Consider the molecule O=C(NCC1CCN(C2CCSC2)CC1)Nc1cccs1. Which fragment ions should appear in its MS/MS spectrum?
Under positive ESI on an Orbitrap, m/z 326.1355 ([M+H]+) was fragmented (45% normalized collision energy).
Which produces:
44.9794		4 CHS+;
85.0106		2 C4H5S+;
87.0262		100 C4H7S+;
98.0964		3 C6H12N+;
100.0214		4 C4H6NS+;
141.1022		6 C7H13N2O+;
184.1155		5 C10H18NS+;
227.1214		22 C11H19N2OS+;
326.1352		2 C15H24N3OS2+
